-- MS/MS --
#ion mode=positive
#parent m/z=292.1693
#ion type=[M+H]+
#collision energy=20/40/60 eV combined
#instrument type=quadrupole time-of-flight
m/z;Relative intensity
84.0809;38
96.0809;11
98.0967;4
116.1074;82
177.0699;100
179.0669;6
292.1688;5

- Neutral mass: 291.1617
- Formula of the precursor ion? C12H26N3O3S+
- Fragment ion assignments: 177.0699 C6H13N2O2S+; 116.1074 C6H14NO+; 98.0967 C6H12N+; 96.0809 C6H10N+; 84.0809 C5H10N+
- Which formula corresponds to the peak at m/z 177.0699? C6H13N2O2S+
- Which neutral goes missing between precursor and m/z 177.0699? C6H13NO
- Is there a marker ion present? 84.0809 = tetrahydropyridinium (piperidine type)
- Molecular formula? C12H25N3O3S
- Ring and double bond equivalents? 2
- What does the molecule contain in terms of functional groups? primary amine; sulfonamide; piperidine; morpholine
- Structural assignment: CC1CN(S(=O)(=O)N2CCCCC2CN)C(C)CO1
